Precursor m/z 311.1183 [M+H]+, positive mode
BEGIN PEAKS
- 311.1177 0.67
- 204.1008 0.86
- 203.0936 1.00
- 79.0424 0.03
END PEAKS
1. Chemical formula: C13H18N4O3S
2. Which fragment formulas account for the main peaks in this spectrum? 203.0936 C10H11N4O+
3. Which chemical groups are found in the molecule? sulfonamide; pyridine; pyrazole
4. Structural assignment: CCCS(=O)(=O)Nc1c(C)nn(C)c1Oc1cccnc1
5. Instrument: Bruker timsTOF Pro 2
6. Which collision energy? 20 eV
7. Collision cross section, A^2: 168.0
